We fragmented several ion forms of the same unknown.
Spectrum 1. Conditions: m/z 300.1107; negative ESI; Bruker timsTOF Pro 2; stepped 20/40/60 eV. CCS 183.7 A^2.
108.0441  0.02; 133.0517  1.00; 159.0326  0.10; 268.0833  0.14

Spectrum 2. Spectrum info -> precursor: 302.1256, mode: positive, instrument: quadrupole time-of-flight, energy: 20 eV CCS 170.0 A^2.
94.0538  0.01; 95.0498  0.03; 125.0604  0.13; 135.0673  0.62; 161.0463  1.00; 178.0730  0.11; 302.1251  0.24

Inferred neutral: 301.1180 from 300.1107 as [M-H]-, 301.1183 from 302.1256 as [M+H]+
formula: C14H15N5O3
fragments: from the [M-H]- precursor, 268.0833 C13H10N5O2-, 159.0326 C7H3N4O-, 133.0517 C6H5N4-
smiles: C(=O)(Nc1nnc2ccccn12)NC(COC)c1ccco1
